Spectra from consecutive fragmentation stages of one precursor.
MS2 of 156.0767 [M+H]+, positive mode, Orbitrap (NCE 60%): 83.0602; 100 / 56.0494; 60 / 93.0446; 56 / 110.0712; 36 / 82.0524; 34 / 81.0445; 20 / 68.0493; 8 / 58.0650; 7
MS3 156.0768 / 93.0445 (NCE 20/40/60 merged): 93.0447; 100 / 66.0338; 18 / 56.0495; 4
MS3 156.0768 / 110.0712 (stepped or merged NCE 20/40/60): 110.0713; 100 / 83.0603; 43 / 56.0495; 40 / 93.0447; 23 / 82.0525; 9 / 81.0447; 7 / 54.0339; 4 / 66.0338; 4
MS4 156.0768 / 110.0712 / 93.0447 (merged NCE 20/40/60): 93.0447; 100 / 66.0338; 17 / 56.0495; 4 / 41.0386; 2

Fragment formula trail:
C6H10N3O2+, minus CH5NO2 gives C5H5N2+
C6H10N3O2+, minus CH2O2 gives C5H8N3+, minus H3N gives C5H5N2+
formula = C6H9N3O2
class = Amino acids, peptides, and analogues
smiles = NC(Cc1cnc[nH]1)C(=O)O
name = L-histidine
